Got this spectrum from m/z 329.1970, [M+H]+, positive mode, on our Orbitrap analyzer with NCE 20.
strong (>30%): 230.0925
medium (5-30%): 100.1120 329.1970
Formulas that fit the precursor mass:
C14H29FO7 (0.0 ppm), C18H24N4O2 (-0.6 ppm), C15H28ClF3N2 (+1.3 ppm), C17H28O6 (+3.5 ppm), C11H21FN10O (+4.1 ppm); 16 CHNOPSFCl formulas within 5 ppm
What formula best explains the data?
C18H24N4O2
Precursor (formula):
C18H25N4O2+
What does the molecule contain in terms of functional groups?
urea; benzene ring; piperidine; pyrazole
Molecule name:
N-(1,5-dimethyl-3-oxo-2-phenyl-2,3-dihydro-1H-pyrazol-4-yl)-4-methyl-1-piperidinecarboxamide
What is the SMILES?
Cc1c(NC(=O)N2CCC(C)CC2)c(=O)n(-c2ccccc2)n1C
